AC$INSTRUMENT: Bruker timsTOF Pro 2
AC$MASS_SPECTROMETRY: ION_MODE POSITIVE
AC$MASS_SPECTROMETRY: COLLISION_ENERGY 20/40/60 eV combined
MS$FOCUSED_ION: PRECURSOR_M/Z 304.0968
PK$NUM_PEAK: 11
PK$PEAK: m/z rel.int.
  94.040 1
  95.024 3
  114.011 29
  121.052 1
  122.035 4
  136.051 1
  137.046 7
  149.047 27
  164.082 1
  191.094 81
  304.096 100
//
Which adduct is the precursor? [M+H]+. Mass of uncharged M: 303.0887. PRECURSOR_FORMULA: C14H15ClN5O+. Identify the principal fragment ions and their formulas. 191.094 C9H11N4O+, 149.047 C6H5N4O+, 137.046 C5H5N4O+, 122.035 C5H4N3O+, 114.011 C5H5ClN+. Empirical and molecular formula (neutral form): C14H14ClN5O. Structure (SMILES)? O=C(Nc1cncnc1N1CCCC1)c1cc(Cl)ccn1.
